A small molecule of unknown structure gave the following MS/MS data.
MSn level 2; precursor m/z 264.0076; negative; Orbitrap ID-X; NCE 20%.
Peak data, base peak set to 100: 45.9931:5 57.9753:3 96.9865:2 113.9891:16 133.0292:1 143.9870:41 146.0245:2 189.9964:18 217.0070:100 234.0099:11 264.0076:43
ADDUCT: [M-H]-
NEUTRAL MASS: 265.0157
PRECURSOR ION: C10H6N3O4S-
FRAGMENTS: 217.0070 C10H5N2O2S-; 143.9870 C3H2N3O2S-; 113.9891 C3H2N2OS-
FORMULA: C10H7N3O4S
RDBE: 9
CLASS: Benzoic acids and derivatives
GROUPS: amide; phenol; nitro; benzene ring; thiazole
SMILES: O=C(Nc1ncc([N+](=O)[O-])s1)c1ccccc1O
NAME: Tizoxanide
